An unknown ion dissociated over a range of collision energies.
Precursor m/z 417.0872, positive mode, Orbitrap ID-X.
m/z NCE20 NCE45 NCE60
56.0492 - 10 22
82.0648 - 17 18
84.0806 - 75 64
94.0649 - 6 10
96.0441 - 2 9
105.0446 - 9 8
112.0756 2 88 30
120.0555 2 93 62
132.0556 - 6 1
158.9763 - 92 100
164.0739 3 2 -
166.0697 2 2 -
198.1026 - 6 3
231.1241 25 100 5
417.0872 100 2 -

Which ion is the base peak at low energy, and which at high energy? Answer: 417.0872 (C20H19Cl2N4O2+) and 158.9763 (C7H5Cl2+), respectively.
{"adduct": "[M+H]+", "fragments": "231.1241 C12H15N4O+, 158.9763 C7H5Cl2+, 120.0555 C6H6N3+, 112.0756 C6H10NO+, 84.0806 C5H10N+, 82.0648 C5H8N+, 56.0492 C3H6N+", "formula": "C20H18Cl2N4O2", "smiles": "O=C(Cc1ccc(Cl)c(Cl)c1)N1CCC(c2nc(-c3ccccn3)no2)CC1"}
